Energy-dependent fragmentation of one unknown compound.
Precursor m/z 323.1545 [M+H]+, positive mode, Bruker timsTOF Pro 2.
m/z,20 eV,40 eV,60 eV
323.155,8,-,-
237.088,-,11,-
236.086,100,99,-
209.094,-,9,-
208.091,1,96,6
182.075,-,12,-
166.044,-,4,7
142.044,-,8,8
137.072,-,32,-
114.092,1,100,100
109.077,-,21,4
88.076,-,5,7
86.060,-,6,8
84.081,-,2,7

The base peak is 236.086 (C11H14N3OS+) when the collision energy is low and 114.092 (C6H12NO+) when it is high.
fragments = 236.086 C11H14N3OS+, 208.091 C10H14N3S+, 182.075 C8H12N3S+, 114.092 C6H12NO+
formula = C15H22N4O2S
smiles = CC(Sc1nnc(C2CC2)n1C1CC1)C(=O)N1CCOCC1
name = 2-[(4,5-dicyclopropyl-4H-1,2,4-triazol-3-yl)sulfanyl]-1-(morpholin-4-yl)propan-1-one
